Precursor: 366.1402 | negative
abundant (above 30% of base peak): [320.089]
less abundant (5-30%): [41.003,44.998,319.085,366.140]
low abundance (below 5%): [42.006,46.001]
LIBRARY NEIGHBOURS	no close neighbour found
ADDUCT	[M+Cl]-
FORMULA	C15H23F2N3O3
PRECURSOR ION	C15H23ClF2N3O3-
FRAGMENTS	41.003 C2HO-
SMILES	C(=O)(NC)C12CCOCC1CN(C(=O)NC1CCC(F)(F)C1)C2
INSTRUMENT	Orbitrap ID-X
COLLISION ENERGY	NCE 20
